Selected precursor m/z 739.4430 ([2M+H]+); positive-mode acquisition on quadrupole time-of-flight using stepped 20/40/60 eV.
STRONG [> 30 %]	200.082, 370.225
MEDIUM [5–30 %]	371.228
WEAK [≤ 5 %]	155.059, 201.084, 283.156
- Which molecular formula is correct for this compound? C20H27N5O2
- Groups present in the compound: amide, tertiary amine, aniline nitrogen, benzene ring, morpholine, pyrrolidine, pyrazole
- Proposed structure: CC1C(N2CCOCC2)CCN1C(=O)c1cccc(Nc2cnn(C)c2)c1
